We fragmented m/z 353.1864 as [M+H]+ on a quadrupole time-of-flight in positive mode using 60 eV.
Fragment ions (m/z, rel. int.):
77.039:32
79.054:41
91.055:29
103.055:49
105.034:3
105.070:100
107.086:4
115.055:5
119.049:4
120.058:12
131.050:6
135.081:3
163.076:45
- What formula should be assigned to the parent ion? C21H25N2O3+
- Top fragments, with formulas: 163.076 C10H11O2+, 105.070 C8H9+, 103.055 C8H7+, 79.054 C6H7+, 77.039 C6H5+
- Identify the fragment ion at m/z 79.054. C6H7+
- What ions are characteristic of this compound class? 105.034 = benzoyl; 91.055 = benzyl/tropylium; 77.039 = phenyl
- Formula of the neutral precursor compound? C21H24N2O3
- Degree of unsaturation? 11
- Enter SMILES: Cc1cc(C(=O)N2CCNC(=O)CC2c2ccccc2)cc(C)c1OC
